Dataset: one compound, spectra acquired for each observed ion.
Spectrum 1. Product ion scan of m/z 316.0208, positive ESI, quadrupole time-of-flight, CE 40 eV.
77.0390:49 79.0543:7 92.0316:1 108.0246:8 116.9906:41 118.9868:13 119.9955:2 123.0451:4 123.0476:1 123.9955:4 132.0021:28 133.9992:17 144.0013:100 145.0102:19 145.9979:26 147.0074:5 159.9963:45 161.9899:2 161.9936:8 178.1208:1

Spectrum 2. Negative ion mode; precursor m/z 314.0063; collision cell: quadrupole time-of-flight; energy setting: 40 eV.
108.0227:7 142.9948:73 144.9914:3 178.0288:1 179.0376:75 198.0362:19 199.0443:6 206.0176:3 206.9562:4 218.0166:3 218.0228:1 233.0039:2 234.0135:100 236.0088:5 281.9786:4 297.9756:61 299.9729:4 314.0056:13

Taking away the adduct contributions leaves 315.0135 from 316.0208 as [M+H]+; 315.0136 from 314.0063 as [M-H]-.
1. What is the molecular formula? C13H11ClFNO3S
2. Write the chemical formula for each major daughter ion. from the [M+H]+ precursor, 144.0013 C6H4ClFN+, 108.0246 C6H3FN+, 79.0543 C6H7+, 77.0390 C6H5+
3. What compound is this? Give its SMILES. c1cc(F)c(Cl)cc1NS(=O)(=O)c1ccccc1OC
4. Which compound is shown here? N-(3-chloro-4-fluorophenyl)-2-methoxybenzene-1-sulfonamide
